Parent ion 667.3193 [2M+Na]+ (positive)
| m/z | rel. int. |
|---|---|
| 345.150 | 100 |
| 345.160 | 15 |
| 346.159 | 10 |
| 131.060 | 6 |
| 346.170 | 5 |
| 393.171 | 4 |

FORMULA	C15H22N4O4
GROUPS	lactam; imide; urea
SMILES	C(CNC(=O)N1CC(=O)N(CC2CC2)C1)CN1C(=O)CCC1=O
INSTRUMENT	Bruker timsTOF Pro 2
COLLISION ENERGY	stepped 20/40/60 eV
CCS	212.3
